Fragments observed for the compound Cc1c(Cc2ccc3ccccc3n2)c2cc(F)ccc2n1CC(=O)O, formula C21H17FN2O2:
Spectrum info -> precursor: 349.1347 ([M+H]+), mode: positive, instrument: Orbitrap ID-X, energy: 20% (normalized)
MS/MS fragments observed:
Low abundance: 156.0809, 170.0271, 206.0615
Less abundant: 162.0715, 198.0221, 242.0120, 305.1451
Abundant: 349.1345
